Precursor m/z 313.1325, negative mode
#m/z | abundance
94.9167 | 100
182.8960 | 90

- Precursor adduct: [M+Cl]-
- Candidate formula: C15H22N2O3
- Molecular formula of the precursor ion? C15H22ClN2O3-
- Which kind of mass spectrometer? Orbitrap ID-X
- Energy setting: NCE 15/20/60 merged
